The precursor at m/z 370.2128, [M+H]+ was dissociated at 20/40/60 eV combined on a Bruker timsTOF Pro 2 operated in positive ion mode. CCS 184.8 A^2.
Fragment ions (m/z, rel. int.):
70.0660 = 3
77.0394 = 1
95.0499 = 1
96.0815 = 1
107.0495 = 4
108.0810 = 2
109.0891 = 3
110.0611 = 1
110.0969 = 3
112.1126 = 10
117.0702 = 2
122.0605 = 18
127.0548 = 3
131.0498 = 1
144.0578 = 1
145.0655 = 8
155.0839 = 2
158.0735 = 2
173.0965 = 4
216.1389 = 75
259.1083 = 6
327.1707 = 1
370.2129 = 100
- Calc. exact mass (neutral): 369.2052
- Looking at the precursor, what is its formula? C21H28N3O3+
- Base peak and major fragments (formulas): 259.1083 C14H15N2O3+; 216.1389 C14H18NO+; 145.0655 C10H9O+; 122.0605 C7H8NO+; 112.1126 C7H14N+
- Looking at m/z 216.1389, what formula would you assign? C14H18NO+
- Which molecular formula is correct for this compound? C21H27N3O3
- Total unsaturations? 10
- Structural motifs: amide, tertiary amine, benzene ring, piperidine
- Best-matching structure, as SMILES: c1(CC(=O)NC2CC3(CCN(C)CC3)Oc3ccccc32)c(C)noc1C
- Compound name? 2-(3,5-dimethyl-1,2-oxazol-4-yl)-N-{1'-methyl-3,4-dihydrospiro[1-benzopyran-2,4'-piperidin]-4-yl}acetamide
